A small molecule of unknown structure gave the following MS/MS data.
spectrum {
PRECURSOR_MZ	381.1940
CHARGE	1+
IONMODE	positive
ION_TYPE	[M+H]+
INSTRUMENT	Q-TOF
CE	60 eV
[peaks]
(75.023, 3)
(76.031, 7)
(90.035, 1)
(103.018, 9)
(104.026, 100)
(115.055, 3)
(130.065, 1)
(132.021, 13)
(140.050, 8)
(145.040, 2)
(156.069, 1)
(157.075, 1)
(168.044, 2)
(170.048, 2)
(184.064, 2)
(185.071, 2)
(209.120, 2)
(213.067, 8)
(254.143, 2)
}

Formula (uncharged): C21H24N4O3. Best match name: 4-{1-[4-(3-cyclopropyl-1,2,4-oxadiazol-5-yl)benzoyl]piperidin-2-yl}pyrrolidin-2-one. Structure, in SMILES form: O=C1CC(C2CCCCN2C(=O)c2ccc(-c3nc(C4CC4)no3)cc2)CN1.
